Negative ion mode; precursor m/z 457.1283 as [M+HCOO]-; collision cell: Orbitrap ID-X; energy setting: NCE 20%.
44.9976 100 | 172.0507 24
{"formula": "C21H21ClN4O3", "smiles": "Cc1cc(OCC(=O)NCCCn2nc(-c3ccncc3)ccc2=O)ccc1Cl"}
